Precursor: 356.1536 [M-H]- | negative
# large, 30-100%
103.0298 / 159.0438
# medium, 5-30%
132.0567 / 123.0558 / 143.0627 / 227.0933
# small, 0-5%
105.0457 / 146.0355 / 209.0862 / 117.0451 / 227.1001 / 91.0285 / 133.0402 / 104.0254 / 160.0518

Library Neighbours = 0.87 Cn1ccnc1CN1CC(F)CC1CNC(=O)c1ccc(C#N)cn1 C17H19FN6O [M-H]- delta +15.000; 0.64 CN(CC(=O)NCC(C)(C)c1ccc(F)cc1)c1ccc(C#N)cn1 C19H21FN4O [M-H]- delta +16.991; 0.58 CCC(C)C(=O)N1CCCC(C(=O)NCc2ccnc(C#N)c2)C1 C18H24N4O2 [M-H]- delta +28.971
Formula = C18H20FN5O2
Precursor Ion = C18H19FN5O2-
Groups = amide, tertiary amine, nitrile, pyridine, pyrrolidine
Smiles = Cc1noc(C)c1CN1CC(F)CC1CNC(=O)c1ccc(C#N)cn1
Instrument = Bruker timsTOF Pro 2
Collision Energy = 40 eV
Ccs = 197.5
